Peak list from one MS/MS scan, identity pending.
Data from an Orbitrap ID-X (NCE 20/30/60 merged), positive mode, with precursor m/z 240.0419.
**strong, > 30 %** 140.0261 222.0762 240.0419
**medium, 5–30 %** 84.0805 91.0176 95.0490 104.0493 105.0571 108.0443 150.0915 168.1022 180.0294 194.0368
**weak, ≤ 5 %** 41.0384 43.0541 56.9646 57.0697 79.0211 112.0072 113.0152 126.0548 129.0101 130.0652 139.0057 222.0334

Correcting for [M+H]+, the parent compound comes out at 240.0419 - 1.0073 = 239.0346 Da.
formula_candidates=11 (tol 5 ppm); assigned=C11H10ClNO3; error=-1.2 ppm; rdbe=7
Sub-formulas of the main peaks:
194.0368 C10H9ClNO+, loss of formic acid (or H2O + CO) (CH2O2)
140.0261 C7H7ClN+, loss of C4H4O3
112.0072 C6H5Cl+, loss of C5H6NO3
105.0571 C7H7N+, loss of C4H4ClO3
104.0493 C7H6N+, loss of C4H5ClO3
57.0697 C4H9+, loss of C7H2ClNO3; butyl cation
Compound: O=C(O)C1CC(=O)N(c2cccc(Cl)c2)C1; Formula: C11H10ClNO3
